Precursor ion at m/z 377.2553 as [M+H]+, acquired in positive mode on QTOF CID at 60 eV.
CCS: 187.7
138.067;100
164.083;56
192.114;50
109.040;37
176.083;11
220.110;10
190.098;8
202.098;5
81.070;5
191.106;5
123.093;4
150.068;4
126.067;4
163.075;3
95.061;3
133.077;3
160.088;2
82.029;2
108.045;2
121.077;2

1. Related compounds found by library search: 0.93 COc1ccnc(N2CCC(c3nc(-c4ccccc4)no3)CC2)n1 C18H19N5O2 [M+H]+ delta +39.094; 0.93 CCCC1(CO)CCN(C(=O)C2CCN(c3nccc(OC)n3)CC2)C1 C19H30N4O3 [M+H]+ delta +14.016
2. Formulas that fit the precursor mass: C20H32N4O3 (+1.5 ppm), C18H37N2O4P (-2.8 ppm), C15H30F2N8O (-8.1 ppm); 25 CHNOPSFCl formulas within 10 ppm
3. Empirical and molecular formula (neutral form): C20H32N4O3
4. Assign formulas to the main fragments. 220.110 C11H14N3O2+; 202.098 C11H12N3O+; 192.114 C10H14N3O+; 190.098 C10H12N3O+; 176.083 C9H10N3O+; 164.083 C8H10N3O+; 138.067 C6H8N3O+; 109.040 C5H5N2O+
5. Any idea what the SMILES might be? C(=O)(NCC1(CCO)CCCCC1)C1CCN(c2nccc(OC)n2)CC1
